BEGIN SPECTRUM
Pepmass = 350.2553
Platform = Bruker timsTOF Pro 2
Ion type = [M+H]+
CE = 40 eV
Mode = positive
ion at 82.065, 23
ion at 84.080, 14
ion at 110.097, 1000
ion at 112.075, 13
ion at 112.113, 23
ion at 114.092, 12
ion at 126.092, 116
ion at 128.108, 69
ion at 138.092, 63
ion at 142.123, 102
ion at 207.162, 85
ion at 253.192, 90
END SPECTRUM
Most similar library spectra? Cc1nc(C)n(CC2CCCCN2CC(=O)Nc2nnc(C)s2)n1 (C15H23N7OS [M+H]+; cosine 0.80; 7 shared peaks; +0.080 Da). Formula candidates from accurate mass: C18H31N5O2 (+0.7 ppm), C16H36N3O3P (-4.0 ppm), C16H30F3N5 (+7.7 ppm), C18H36FNO2S (+8.4 ppm), C15H35N5O2S (-8.9 ppm); 11 CHNOPSFCl formulas within 10 ppm. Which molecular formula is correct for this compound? C18H31N5O2. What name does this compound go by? 2-{2-[(3,5-dimethyl-1H-1,2,4-triazol-1-yl)methyl]pyrrolidin-1-yl}-1-(2,6-dimethylmorpholin-4-yl)propan-1-one. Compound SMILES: Cc1nc(C)n(CC2CCCN2C(C)C(=O)N2CC(C)OC(C)C2)n1.
